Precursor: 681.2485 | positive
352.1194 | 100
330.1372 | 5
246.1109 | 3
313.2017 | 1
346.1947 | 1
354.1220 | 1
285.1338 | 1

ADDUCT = [2M+Na]+
FORMULA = C15H23NO5S
SMILES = CC(C)(C(=O)N1CCC2(C(=O)O)CCCC12)S(=O)(=O)C1CC1
NAME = rac-(3aR,6aS)-1-[2-(cyclopropanesulfonyl)-2-methylpropanoyl]-octahydrocyclopenta[b]pyrrole-3a-carboxylic acid
INSTRUMENT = Bruker timsTOF Pro 2
COLLISION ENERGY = 40 eV
CCS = 239.2
